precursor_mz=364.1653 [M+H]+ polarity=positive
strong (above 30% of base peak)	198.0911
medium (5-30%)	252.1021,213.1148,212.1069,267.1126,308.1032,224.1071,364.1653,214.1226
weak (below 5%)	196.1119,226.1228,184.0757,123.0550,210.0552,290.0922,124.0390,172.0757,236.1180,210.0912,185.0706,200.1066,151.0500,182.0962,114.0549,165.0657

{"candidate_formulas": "C13H22F5N3O3 (-0.3 ppm), C21H21N3O3 (-0.7 ppm), C15H27Cl2N5O (-3.4 ppm); 31 CHNOPSFCl formulas within 5 ppm", "formula": "C21H21N3O3", "fragments": "252.1021 C16H14NO2+, 213.1148 C14H15NO+, 198.0911 C13H12NO+", "np_class": "Alkaloids / Anthranilic acid alkaloids", "smiles": "CC1(C)C=CN2C(=O)C3=CCCN3C(=O)C2CC12Nc1ccccc1C2=O", "name": "Austamide", "reported_from": "Aspergillus ustus", "instrument": "Orbitrap ID-X", "collision_energy": "NCE 45%"}
